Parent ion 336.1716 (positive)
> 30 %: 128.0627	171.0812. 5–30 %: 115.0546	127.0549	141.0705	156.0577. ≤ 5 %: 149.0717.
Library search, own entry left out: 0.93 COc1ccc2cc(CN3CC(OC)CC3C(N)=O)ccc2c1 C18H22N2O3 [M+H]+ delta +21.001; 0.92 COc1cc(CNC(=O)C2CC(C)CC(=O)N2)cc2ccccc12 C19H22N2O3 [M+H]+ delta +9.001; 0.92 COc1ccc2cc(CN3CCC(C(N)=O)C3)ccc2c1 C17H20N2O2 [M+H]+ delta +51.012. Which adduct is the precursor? [M+H]+. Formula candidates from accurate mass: C15H24F3N3S (+0.1 ppm), C14H27Cl2N5 (-0.1 ppm), C20H21N3O2 (+2.8 ppm), C15H19F2N7 (-8.0 ppm); 36 CHNOPSFCl formulas within 10 ppm. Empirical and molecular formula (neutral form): C20H21N3O2. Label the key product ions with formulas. 171.0812 C12H11O+; 149.0717 C8H9N2O+; 141.0705 C11H9+; 128.0627 C10H8+; 127.0549 C10H7+; 115.0546 C9H7+. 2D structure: COc1cc(CNC(=O)c2cc3n(n2)CCCC3)cc2ccccc12. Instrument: Bruker timsTOF Pro 2. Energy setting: 60 eV. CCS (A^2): 186.6.
